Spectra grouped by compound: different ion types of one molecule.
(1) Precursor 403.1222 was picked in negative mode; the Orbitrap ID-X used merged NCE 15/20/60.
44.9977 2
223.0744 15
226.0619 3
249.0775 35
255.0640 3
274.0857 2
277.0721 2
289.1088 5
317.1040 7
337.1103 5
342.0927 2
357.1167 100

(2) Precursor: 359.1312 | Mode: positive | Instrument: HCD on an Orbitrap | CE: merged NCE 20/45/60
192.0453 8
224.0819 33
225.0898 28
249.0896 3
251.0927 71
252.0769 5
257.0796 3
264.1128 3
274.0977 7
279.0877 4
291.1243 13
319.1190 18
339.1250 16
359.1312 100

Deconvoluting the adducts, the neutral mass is 358.1240 from 403.1222 as [M+HCOO]-; 358.1239 from 359.1312 as [M+H]+.
Q: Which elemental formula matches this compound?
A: C18H16F2N4O2
Q: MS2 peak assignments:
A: from the [M+H]+ precursor, 339.1250 C18H16FN4O2+; 319.1190 C18H15N4O2+; 291.1243 C17H15N4O+; 251.0927 C14H11N4O+; 224.0819 C13H10N3O+
Q: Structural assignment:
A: Cn1c(=O)[nH]c2ncc(-c3cccc(C(=O)NC4(C(F)F)CC4)c3)cc21
